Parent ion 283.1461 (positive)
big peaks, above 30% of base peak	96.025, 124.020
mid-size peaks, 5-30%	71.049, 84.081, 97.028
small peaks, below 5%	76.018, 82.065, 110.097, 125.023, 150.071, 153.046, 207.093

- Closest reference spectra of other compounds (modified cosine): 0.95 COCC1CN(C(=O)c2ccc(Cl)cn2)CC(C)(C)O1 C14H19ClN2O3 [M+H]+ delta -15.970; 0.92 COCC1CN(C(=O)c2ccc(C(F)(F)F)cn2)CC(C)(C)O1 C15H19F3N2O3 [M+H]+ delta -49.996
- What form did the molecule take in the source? [M+H]+
- Formula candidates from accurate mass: C11H20F2N2O4 (-1.0 ppm), C14H19FN2O3 (+3.0 ppm), C11H24Cl2N4 (+3.6 ppm), C7H16F2N8O2 (+8.5 ppm); 24 CHNOPSFCl formulas within 10 ppm
- what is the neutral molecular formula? C14H19FN2O3
- Formula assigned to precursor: C14H20FN2O3+
- What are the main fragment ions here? 124.020 C6H3FNO+, 96.025 C5H3FN+, 84.081 C5H10N+, 76.018 C5H2N+, 71.049 C4H7O+
- Elucidated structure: COCC1CN(C(=O)c2ccc(F)cn2)CC(C)(C)O1
- Which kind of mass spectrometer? Bruker timsTOF Pro 2
- Which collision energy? 40 eV
- CCS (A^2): 160.9
